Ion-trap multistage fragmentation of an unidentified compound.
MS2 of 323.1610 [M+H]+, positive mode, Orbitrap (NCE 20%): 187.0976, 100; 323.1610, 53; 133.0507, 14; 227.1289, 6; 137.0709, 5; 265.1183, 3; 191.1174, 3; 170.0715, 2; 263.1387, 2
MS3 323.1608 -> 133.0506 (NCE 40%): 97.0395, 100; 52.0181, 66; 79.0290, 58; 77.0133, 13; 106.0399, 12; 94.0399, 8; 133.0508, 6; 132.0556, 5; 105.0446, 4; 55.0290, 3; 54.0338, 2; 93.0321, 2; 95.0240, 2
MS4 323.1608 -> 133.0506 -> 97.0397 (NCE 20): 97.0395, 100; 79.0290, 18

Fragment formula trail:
C17H19N6O+ -(C11H14N2O)-> C6H5N4+
1. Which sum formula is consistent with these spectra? C17H18N6O
2. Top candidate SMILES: N#Cc1nccnc1N1CCC(COc2ccc(C3CC3)nn2)C1
